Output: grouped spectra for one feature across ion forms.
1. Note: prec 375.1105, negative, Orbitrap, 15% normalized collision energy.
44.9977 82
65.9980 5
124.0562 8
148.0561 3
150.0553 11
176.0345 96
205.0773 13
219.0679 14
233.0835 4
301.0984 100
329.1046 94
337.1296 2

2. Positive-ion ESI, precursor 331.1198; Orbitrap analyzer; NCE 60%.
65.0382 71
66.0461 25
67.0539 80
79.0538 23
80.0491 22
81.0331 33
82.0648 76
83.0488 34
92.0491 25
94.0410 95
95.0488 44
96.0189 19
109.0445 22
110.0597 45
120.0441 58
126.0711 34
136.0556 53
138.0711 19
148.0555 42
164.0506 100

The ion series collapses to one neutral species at 330.1123 from 375.1105 as [M+HCOO]-; 330.1125 from 331.1198 as [M+H]+.
1. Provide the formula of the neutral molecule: C16H15FN4O3
2. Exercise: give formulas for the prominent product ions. from the [M+H]+ precursor, 136.0556 C8H7FN+, 120.0441 C7H6NO+, 95.0488 C6H7O+, 67.0539 C5H7+, 65.0382 C5H5+
3. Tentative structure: c1(C)c(F)cccc1NC(=O)c1cn(CC(O)c2ccco2)nn1
